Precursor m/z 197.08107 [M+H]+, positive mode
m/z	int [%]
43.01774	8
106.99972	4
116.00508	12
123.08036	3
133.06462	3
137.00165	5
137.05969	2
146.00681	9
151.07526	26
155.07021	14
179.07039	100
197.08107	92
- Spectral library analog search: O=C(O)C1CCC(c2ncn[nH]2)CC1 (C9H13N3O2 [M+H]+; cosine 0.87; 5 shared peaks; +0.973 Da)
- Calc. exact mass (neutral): 196.0736
- Composition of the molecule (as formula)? C10H12O4
- Natural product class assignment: Polyketides > Phloroglucinols > Acyl phloroglucinols
- What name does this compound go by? Xanthoxylin
- Any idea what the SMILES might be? COc1cc(O)c(C(C)=O)c(OC)c1
- Name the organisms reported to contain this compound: Croton nepetifolius, Sebastiania schottiana and 23 more
- Instrument: Orbitrap ID-X
- CE: NCE 20%
